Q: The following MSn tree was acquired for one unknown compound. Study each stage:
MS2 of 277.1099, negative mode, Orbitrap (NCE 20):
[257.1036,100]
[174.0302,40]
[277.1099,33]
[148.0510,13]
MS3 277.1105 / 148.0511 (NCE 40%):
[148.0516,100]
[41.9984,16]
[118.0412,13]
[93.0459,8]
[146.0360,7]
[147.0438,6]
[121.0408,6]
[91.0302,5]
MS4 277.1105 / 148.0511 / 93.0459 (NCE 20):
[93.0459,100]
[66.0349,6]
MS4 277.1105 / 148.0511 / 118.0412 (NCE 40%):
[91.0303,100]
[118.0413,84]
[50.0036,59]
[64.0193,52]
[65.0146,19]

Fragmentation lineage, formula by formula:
C13H14FN4O2-, minus C6H8FNO gives C7H6N3O-, minus C2HNO gives C5H5N2-
C13H14FN4O2-, minus C6H8FNO gives C7H6N3O-, minus CH2O gives C6H4N3-
Adduct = [M-H]-
Formula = C13H15FN4O2
Smiles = O=C1NCc2cc(NC(=O)N3CCCC(F)C3)cnc21
